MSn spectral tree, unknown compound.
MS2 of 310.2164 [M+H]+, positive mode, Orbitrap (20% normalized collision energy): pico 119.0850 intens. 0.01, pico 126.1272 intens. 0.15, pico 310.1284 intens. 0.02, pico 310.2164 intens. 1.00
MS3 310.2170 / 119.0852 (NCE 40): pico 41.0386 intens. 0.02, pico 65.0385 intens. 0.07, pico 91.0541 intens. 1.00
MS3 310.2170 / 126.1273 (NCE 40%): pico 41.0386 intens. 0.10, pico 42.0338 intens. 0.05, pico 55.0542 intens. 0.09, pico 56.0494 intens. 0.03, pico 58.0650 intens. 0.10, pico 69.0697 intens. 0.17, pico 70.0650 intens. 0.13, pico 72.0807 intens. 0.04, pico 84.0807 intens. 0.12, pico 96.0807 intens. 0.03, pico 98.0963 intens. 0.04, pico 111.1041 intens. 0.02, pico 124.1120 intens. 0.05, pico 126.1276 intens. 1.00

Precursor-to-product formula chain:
C21H28NO+, minus C12H17NO gives C9H11+
C21H28NO+, minus C13H12O gives C8H16N+
{"formula": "C21H27NO", "name": "Benproperine", "smiles": "CC(COc1ccccc1Cc1ccccc1)N1CCCCC1"}
